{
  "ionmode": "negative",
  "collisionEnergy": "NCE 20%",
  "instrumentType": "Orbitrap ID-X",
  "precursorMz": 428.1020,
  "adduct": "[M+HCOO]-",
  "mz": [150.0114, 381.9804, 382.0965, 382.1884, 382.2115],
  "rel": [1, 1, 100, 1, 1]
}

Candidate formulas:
C20H18ClN3O3 (+0.3 ppm), C19H10FN9 (-1.4 ppm), C13H18ClN9OS (-1.5 ppm), C13H15ClFN9O2 (+4.4 ppm); 67 CHNOPSFCl formulas within 5 ppm
What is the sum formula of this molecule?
C20H18ClN3O3
Annotate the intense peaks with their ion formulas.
382.0965 C20H17ClN3O3-
Neutral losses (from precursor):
CH2O2 (formic acid from the adduct) to 382.0965
Give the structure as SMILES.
CC(NC(=O)c1cc2cc(Cl)ccc2[nH]1)c1cccc(N2CCOC2=O)c1
Substance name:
5-chloro-N-{1-[3-(2-oxo-1,3-oxazolidin-3-yl)phenyl]ethyl}-1H-indole-2-carboxamide
